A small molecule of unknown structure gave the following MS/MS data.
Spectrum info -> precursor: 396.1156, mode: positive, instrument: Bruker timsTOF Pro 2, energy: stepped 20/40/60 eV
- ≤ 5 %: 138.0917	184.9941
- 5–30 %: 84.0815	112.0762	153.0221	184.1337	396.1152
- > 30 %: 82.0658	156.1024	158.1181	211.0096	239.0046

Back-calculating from [M+H]+, 396.1156 - 1.0073 yields a neutral mass of 395.1083 Da.
A 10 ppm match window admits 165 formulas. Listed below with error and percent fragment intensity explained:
C14H23FN3O5PS +0.8 ppm, 100%
C15H17N5O8 +1.5 ppm, 100%
C10H22N9O2PS2 +2.0 ppm, 100%
C18H22ClN3O3S +3.2 ppm, 100%
NOTE: C18H22ClN3O3S and C15H17N5O8 tie on coverage -> reporting C18H22ClN3O3S (+3.2 ppm, RDBE 9)
Diagnostic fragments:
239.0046 C10H8ClN2OS+, loss of C8H15NO2
211.0096 C9H8ClN2S+, loss of C9H15NO3
184.1337 C10H18NO2+, loss of C8H5ClN2OS
158.1181 C8H16NO2+, loss of C10H7ClN2OS
156.1024 C8H14NO2+, loss of C10H9ClN2OS
153.0221 C7H6ClN2+, loss of C11H17NO3S
112.0762 C6H10NO+, loss of C12H13ClN2O2S
84.0815 C5H10N+, loss of C13H13ClN2O3S; tetrahydropyridinium (piperidine type)
82.0658 C5H8N+, loss of C13H15ClN2O3S
Substructure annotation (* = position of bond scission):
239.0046 *C(=O)C(C)Sc1nc2ccc(Cl)cc2[nH]1
211.0096 *C(C)Sc1nc2ccc(Cl)cc2[nH]1
158.1181 *N1CCC(C(=O)OCC)CC1
156.1024 *N1CCC(C(=O)OCC)CC1
Result: ethyl 1-{2-[(6-chloro-1H-1,3-benzodiazol-2-yl)sulfanyl]propanoyl}piperidine-4-carboxylate | C18H22ClN3O3S | CCOC(=O)C1CCN(C(=O)C(C)Sc2nc3ccc(Cl)cc3[nH]2)CC1
No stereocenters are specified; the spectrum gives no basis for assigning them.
